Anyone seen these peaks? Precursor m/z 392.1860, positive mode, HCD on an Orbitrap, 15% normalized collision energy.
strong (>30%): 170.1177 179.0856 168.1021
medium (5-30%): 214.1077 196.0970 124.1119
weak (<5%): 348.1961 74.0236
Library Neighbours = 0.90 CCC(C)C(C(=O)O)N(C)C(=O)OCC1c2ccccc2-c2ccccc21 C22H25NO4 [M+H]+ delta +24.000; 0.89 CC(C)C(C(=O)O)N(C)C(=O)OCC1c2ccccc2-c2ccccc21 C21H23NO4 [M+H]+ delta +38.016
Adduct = [M+H]+
Neutral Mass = 391.1784
Candidate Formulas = C24H25NO4 (+0.9 ppm), C17H31ClN3O3P (-1.1 ppm), C16H30Cl2F3N3 (+4.7 ppm), C11H30ClN7O4S (+4.8 ppm), C18H27F2NO6 (-4.9 ppm); 44 CHNOPSFCl formulas within 5 ppm
Formula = C24H25NO4
Precursor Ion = C24H26NO4+
Fragments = 348.1961 C23H26NO2+, 214.1077 C10H16NO4+, 196.0970 C10H14NO3+, 179.0856 C14H11+, 170.1177 C9H16NO2+, 168.1021 C9H14NO2+, 124.1119 C8H14N+
Neutral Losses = CO2 (carbon dioxide) to 348.1961
Smiles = O=C(O)C1CC2CCCCC2N1C(=O)OCC1c2ccccc2-c2ccccc21
